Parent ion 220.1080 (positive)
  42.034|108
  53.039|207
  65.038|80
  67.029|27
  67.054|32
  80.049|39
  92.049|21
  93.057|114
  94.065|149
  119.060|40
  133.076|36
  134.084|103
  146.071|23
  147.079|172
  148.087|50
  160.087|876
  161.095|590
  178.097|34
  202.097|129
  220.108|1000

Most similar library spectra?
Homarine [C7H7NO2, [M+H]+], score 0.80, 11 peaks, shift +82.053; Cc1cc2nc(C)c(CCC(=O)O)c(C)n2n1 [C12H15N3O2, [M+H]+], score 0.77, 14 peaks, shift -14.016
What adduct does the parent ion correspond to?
[M+H]+
Monoisotopic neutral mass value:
219.1008
Provide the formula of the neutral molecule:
C11H13N3O2
Main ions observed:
161.095 C9H11N3+; 160.087 C9H10N3+; 147.079 C8H9N3+
Double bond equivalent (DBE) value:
7
SMILES:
Cc1nc2ccnn2c(C)c1CCC(=O)O
Which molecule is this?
3-{5,7-dimethylpyrazolo[1,5-a]pyrimidin-6-yl}propanoic acid
Instrument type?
Orbitrap ID-X, MSn scans merged into one pseudo-MS2
Collision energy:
merged NCE 20/40/45/60
